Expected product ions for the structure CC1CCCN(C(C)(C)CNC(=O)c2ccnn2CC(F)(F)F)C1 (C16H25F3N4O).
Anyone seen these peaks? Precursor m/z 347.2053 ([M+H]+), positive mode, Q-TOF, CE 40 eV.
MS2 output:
TALL (30-100%): 177.028 | MEDIUM (5-30%): 100.113	248.101	157.022 | SHORT (0-5%): 127.031
CCS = 174.2
